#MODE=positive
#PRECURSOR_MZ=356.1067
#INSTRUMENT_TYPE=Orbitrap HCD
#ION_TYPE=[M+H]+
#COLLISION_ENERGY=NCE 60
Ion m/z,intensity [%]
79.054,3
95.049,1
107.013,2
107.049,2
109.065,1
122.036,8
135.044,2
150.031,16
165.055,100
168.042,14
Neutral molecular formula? C18H17N3O3S
What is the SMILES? COc1cccc(OC)c1C(=O)Nc1nnc(-c2ccccc2C)s1
